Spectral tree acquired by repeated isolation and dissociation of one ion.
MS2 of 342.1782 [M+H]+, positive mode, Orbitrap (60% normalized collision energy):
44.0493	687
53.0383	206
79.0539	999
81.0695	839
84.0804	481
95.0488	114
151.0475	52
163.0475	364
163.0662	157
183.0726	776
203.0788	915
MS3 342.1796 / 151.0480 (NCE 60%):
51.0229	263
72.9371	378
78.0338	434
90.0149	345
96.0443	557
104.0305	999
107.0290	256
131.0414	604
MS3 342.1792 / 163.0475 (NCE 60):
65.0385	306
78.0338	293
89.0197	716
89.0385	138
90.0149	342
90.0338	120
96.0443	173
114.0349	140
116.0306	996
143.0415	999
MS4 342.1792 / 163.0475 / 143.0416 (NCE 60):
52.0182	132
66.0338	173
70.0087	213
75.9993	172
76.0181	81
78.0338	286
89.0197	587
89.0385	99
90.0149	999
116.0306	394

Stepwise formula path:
C17H23F3N3O+, minus C12H17NO gives C5H6F3N2+
C17H23F3N3O+, minus C11H17NO gives C6H6F3N2+, minus FH gives C6H5F2N2+
Q: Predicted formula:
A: C17H22F3N3O
Q: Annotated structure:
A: C#CCCCCC(=O)N(C)CC1CCc2nc(C(F)(F)F)cn2C1
